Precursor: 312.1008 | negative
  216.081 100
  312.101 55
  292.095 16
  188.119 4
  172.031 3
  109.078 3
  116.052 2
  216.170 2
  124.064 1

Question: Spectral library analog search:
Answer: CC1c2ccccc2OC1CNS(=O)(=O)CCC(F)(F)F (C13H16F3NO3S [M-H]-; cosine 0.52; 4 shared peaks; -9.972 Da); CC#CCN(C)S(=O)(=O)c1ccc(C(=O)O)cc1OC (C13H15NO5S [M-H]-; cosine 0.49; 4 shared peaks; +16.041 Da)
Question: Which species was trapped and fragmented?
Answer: [M-H]-
Question: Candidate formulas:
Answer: C12H22F2NO2PS (+1.2 ppm), C11H18F3N3O2S (+2.9 ppm), C11H13F2N7O2 (-5.8 ppm), C14H15N7S (-9.2 ppm); 42 CHNOPSFCl formulas within 10 ppm
Question: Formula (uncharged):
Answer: C11H18F3N3O2S
Question: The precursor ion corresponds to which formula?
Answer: C11H17F3N3O2S-
Question: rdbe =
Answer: 3
Question: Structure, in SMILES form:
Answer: CCN(CCC(F)(F)F)S(=O)(=O)c1c[nH]c(C(C)C)n1
Question: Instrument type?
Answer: Bruker timsTOF Pro 2
Question: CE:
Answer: 20 eV
Question: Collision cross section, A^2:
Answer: 163.0
